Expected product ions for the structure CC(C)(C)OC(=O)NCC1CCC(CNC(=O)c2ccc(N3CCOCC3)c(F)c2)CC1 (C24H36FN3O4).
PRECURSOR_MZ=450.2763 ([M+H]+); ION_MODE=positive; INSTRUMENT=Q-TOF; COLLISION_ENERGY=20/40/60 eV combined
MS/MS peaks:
intense [over 30%]: 208.078 [C11H11FNO2+]
moderate [5 to 30%]: 138.073 [C8H9FN+]	182.097	350.226	394.210	394.217 [C20H29FN3O4+]
faint [up to 5%]: 123.044 [C7H7O2+]	138.069	182.105 [C9H14N2O2+]	225.106	350.219	376.204 [C20H27FN3O3+]
